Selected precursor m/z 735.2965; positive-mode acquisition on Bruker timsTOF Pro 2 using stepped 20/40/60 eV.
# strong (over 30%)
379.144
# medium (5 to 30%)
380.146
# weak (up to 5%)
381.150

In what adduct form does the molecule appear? [2M+Na]+. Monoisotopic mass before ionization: 356.1536. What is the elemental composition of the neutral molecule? C20H21FN2O3.
